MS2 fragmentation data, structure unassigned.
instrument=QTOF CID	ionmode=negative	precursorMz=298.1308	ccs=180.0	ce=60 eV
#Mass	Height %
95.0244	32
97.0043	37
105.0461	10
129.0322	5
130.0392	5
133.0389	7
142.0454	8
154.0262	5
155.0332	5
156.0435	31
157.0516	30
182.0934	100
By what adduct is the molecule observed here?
[M-H]-
What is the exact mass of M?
299.1382
State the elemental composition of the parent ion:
C15H16N5O2-
Write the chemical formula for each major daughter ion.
182.0934 C8H12N3O2-, 157.0516 C8H5N4-, 105.0461 C6H5N2-, 97.0043 C3HN2O2-, 95.0244 C4H3N2O-
Assignment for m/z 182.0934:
C8H12N3O2-
Anyone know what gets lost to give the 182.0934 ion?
C7H4N2
Molecular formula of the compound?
C15H17N5O2
Compute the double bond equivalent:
10
Functional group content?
tertiary amine; pyridine; morpholine
Proposed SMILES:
CC1CN(C)CC(c2nc(-c3nccc4[nH]ccc34)no2)O1
